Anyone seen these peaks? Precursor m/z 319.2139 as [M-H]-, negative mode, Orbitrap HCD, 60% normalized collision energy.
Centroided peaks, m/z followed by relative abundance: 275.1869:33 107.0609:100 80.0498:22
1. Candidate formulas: C17H28N4O2 (-0.2 ppm), C17H36OS2 (+1.3 ppm), C14H29FN4O3 (-3.7 ppm), C10H25FN10O (+4.7 ppm); 7 CHNOPSFCl formulas within 5 ppm
2. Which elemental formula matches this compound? C17H28N4O2
3. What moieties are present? amide, tertiary amine, piperazine, pyrazole
4. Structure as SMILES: CC(C)CN1CCN(C(=O)c2n[nH]c3c2CC(C)OC3C)CC1
